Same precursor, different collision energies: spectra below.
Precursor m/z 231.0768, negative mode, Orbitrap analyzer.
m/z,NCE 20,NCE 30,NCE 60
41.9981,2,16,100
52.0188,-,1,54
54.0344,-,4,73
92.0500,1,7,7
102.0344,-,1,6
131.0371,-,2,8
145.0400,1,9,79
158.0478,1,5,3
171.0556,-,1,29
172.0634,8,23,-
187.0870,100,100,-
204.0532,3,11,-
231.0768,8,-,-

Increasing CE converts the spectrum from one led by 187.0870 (C11H11N2O-) to one led by 41.9981 (CNO-).
1. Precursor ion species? [M-H]-
2. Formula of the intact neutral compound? C12H12N2O3
3. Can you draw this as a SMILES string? Cn1c(CCC(=O)O)nc(=O)c2ccccc21
